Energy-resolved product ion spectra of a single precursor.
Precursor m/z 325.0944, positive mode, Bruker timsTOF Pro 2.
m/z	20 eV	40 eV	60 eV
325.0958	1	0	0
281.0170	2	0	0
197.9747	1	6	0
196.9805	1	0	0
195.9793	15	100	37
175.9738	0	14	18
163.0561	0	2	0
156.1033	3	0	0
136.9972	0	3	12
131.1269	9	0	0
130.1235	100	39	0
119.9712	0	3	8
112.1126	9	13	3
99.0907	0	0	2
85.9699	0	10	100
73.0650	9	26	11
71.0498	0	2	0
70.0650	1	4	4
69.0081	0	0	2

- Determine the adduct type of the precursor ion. [M+H]+
- What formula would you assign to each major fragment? 195.9793 C4HF3N3OS+, 136.9972 C3H3F2N2S+, 130.1235 C7H16NO+, 112.1126 C7H14N+, 73.0650 C4H9O+
- Top-ranked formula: C11H15F3N4O2S
- Structure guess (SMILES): c1(C(F)(F)F)nnc(NC(=O)N(CCCCO)C2CC2)s1
